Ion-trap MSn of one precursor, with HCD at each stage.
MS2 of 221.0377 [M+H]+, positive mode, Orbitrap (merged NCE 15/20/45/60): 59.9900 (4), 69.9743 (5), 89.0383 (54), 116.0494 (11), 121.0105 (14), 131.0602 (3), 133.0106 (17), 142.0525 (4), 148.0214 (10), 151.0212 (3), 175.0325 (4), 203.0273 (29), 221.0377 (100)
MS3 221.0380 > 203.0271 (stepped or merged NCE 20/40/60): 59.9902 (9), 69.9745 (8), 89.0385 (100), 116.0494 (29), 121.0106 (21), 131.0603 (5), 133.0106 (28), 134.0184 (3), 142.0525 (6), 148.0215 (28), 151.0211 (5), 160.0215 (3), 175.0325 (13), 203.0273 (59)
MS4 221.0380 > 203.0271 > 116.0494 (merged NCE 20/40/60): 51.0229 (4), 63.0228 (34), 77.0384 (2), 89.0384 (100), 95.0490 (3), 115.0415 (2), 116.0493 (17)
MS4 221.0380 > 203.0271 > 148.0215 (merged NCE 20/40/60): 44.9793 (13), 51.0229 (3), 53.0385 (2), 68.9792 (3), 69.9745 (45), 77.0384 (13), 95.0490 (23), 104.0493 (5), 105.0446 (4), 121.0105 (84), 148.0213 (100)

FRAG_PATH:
C10H9N2O2S+ -(H2O)-> C10H7N2OS+ -(C2HNO)-> C8H6NS+
1. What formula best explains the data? C10H8N2O2S
2. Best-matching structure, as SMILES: Nc1nc(C(=O)O)c(-c2ccccc2)s1
